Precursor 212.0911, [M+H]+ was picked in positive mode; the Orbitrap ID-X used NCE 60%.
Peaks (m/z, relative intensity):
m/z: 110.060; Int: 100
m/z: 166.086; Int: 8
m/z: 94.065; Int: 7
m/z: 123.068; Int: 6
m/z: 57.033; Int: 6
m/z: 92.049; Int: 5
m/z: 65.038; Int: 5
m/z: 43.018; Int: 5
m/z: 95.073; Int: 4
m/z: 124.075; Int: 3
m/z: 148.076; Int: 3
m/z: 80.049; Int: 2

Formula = C10H13NO4
Smiles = Cc1cccc(=O)n1CC(C)(O)C(=O)O
